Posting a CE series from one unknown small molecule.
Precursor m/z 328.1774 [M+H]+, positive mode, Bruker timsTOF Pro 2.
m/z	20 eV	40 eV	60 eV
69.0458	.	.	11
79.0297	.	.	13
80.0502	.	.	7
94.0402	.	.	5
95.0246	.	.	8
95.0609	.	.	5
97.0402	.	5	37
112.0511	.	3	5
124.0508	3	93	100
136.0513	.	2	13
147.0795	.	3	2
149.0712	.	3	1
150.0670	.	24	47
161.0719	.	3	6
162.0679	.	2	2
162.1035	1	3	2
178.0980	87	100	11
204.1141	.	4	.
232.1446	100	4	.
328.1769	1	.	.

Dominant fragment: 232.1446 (C13H18N3O+) at low energy, 124.0508 (C5H6N3O+) at high energy.
Question: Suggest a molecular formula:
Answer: C17H21N5O2
Question: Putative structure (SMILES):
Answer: C1CC(Oc2nccnc2N2CCC(Oc3cnccn3)CC2)C1
